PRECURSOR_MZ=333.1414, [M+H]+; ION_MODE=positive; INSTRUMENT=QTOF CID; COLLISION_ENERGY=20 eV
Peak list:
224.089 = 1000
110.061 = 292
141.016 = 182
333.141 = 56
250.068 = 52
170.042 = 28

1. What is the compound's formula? C18H18F2N2O2
2. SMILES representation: Cc1cccc(OC2CCN(C(=O)c3ccc(F)c(F)c3)CC2)n1
